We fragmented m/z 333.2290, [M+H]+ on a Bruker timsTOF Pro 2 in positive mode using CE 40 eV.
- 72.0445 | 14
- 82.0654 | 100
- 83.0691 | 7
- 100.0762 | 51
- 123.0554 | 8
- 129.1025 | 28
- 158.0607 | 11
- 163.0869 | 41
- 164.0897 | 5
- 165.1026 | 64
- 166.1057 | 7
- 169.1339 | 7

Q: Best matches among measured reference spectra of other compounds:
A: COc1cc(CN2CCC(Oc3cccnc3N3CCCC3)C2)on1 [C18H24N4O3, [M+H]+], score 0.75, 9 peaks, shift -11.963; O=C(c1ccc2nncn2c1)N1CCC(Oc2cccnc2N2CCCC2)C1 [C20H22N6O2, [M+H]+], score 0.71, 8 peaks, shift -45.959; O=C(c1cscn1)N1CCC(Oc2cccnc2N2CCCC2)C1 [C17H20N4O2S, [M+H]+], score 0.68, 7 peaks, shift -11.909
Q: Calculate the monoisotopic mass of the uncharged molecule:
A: 332.2212
Q: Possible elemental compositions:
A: C18H28N4O2 (+1.5 ppm), C15H32N4O2S (-8.7 ppm), C14H24N10 (+9.6 ppm); 15 CHNOPSFCl formulas within 10 ppm
Q: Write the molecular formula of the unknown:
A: C18H28N4O2
Q: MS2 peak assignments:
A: 165.1026 C9H13N2O+; 163.0869 C9H11N2O+; 129.1025 C6H13N2O+; 100.0762 C5H10NO+; 82.0654 C5H8N+
Q: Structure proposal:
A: CN(C)C(=O)CCN1CCC(Oc2cccnc2N2CCCC2)C1
Q: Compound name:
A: N,N-dimethyl-3-(3-{[2-(pyrrolidin-1-yl)pyridin-3-yl]oxy}pyrrolidin-1-yl)propanamide
